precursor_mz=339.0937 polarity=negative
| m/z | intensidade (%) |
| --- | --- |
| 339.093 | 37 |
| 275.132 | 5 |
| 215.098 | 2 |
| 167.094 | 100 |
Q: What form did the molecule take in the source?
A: [M-H]-
Q: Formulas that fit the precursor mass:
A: C14H23ClFO4P (+1.0 ppm), C14H17FN4O3S (+1.3 ppm), C9H18ClFN8OS (+3.8 ppm), C9H20N6O4S2 (+6.6 ppm); 88 CHNOPSFCl formulas within 10 ppm
Q: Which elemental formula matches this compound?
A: C14H17FN4O3S
Q: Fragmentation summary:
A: 167.094 C7H11N4O-
Q: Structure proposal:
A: COC1CN(S(=O)(=O)Cc2ccc(F)cc2)CC1c1c[nH]nn1
Q: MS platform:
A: Bruker timsTOF Pro 2
Q: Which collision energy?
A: 20 eV
Q: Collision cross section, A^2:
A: 171.3
